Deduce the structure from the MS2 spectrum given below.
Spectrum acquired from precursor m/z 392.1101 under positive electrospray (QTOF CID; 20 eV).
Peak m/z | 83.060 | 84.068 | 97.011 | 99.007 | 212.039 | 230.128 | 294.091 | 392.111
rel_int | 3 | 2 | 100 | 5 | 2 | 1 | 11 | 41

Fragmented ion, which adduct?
[M+H]+
What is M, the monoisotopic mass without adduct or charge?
391.1024
Parent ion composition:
C18H22N3O3S2+
Major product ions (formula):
294.091 C13H16N3O3S+; 97.011 C5H5S+
The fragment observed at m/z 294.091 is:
C13H16N3O3S+
What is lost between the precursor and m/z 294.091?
C5H6S
Which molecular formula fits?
C18H21N3O3S2
In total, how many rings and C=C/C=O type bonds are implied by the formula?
10
Substructure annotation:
lactam; tertiary amine; sulfonamide; benzene ring; piperazine; thiophene
Q: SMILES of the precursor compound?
N1CCc2ccc(S(=O)(=O)N3CCN(Cc4cccs4)CC3)cc2C1=O
